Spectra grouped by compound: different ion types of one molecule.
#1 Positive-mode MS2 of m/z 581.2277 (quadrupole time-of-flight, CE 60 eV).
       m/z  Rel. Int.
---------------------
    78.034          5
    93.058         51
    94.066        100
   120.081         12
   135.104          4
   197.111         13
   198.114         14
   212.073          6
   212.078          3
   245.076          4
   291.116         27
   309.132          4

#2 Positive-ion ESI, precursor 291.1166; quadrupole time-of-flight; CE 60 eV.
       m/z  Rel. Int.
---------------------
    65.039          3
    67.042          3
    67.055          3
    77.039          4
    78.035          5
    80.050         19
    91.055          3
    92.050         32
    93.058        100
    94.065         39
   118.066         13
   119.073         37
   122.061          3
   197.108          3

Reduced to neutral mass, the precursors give 290.1102 from 581.2277 as [2M+H]+; 290.1093 from 291.1166 as [M+H]+.
1. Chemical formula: C15H18N2O2S
2. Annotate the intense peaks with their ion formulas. from the [M+H]+ precursor, 119.073 C8H9N+, 94.065 C6H8N+, 93.058 C6H7N+, 92.050 C6H6N+, 80.050 C5H6N+
3. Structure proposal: CCS(=O)(=O)c1ccc(N(C)Cc2cccnc2)cc1
